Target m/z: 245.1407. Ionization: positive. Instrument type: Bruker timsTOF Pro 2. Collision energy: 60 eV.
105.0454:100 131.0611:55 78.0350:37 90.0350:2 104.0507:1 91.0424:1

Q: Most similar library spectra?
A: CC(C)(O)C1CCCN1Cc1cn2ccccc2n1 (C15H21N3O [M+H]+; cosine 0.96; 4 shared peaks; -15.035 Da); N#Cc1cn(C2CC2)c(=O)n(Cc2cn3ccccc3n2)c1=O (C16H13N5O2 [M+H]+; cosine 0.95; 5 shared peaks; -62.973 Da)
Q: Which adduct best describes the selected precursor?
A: [M+H]+
Q: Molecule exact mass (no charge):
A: 244.1324
Q: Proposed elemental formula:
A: C13H16N4O
Q: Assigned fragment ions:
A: 131.0611 C8H7N2+, 78.0350 C5H4N+
Q: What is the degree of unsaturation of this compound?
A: 8
Q: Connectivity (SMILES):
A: C=C(C)CNC(=O)NCc1cn2ccccc2n1
